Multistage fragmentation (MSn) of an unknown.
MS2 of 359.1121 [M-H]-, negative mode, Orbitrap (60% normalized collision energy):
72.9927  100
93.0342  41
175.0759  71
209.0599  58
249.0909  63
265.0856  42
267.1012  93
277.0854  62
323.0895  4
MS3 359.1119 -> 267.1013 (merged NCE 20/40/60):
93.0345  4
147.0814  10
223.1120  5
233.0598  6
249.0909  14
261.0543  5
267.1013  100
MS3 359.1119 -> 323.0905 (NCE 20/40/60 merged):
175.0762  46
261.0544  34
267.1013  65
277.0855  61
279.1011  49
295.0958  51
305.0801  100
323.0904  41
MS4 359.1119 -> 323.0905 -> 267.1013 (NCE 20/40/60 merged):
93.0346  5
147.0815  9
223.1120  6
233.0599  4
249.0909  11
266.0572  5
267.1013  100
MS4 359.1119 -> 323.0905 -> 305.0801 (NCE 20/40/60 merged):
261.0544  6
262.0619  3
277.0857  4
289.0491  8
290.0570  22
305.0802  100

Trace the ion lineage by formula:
C19H19O7- -(C2H4O4)-> C17H15O3-
C19H19O7- -(H4O2)-> C19H15O5- -(C2O2)-> C17H15O3-
C19H19O7- -(H4O2)-> C19H15O5- -(H2O)-> C19H13O4-
Based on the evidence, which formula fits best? C19H20O7. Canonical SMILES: C123OC1(C(O)CC1(O)CC(C)CC(=O)C12)C(O)c1c(O)cccc1C3=O.
